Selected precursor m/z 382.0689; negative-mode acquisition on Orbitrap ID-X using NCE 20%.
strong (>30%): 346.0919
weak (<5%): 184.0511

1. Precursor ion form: [M+Cl]-
2. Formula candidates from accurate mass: C11H18N5O6P (+0.1 ppm), C10H20ClF2N5O2S (+0.2 ppm), C16H12F3N5O (+0.3 ppm), C19H11F2N5 (+3.6 ppm), C9H19ClFN5O6 (-3.7 ppm); 43 CHNOPSFCl formulas within 5 ppm
3. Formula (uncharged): C16H12F3N5O
4. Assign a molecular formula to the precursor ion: C16H12ClF3N5O-
5. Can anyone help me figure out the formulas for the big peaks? 346.0919 C16H11F3N5O-; 184.0511 C10H6N3O-
6. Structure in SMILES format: Cc1nc(C(=O)Nc2cccc(-c3ccn[nH]3)c2)cc(C(F)(F)F)n1
